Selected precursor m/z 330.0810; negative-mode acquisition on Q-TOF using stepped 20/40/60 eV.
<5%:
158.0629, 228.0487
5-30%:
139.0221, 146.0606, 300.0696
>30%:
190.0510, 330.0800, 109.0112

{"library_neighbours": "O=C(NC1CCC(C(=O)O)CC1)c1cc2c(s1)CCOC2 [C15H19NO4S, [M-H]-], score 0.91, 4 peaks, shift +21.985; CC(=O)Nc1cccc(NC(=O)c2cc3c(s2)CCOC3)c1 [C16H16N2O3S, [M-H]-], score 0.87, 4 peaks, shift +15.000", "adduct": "[M-H]-", "formula": "C17H17NO4S", "smiles": "O=C(O)CCc1ccc(NC(=O)c2cc3c(s2)CCOC3)cc1"}
